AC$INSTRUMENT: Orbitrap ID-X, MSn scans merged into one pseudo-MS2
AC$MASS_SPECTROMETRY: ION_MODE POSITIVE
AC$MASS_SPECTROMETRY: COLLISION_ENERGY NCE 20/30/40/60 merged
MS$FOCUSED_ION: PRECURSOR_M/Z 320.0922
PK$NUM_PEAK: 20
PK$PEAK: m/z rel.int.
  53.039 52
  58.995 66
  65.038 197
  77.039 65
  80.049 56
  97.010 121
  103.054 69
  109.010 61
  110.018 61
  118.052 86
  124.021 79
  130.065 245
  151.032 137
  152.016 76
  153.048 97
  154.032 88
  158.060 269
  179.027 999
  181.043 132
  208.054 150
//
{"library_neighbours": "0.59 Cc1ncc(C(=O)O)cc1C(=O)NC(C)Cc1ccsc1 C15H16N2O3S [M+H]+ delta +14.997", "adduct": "[M+H]+", "formula": "C12H13N7O2S", "precursor_ion": "C12H14N7O2S+", "fragments": "208.054 C9H10N3OS+, 154.032 C7H8NOS+, 152.016 C7H6NOS+, 124.021 C6H6NS+, 110.018 C6H6S+, 109.010 C6H5S+", "rdbe": "10", "smiles": "Cc1noc(CNC(=O)c2c(-n3cnnn3)sc(C)c2C)n1"}
